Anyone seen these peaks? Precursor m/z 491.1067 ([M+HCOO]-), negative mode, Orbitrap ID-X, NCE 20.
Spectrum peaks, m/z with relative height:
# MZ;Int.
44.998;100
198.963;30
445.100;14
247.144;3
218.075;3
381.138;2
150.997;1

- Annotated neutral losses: CH2O2 (formic acid from the adduct) to 445.100
- what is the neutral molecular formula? C20H22N4O4S2
- Any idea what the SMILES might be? COc1cccc(CNC(=O)C2CCCN(S(=O)(=O)c3cccc4nsnc34)C2)c1
